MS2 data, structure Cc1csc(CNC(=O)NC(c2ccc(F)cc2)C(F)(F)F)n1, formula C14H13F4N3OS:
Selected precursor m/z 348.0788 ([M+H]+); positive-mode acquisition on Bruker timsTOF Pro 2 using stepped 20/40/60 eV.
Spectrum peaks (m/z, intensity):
strong (>30%): 129.0488 112.0223
medium (5-30%): 348.0795 177.0328 155.0278 127.0359 72.0037
weak (<5%): 85.0115 70.9959
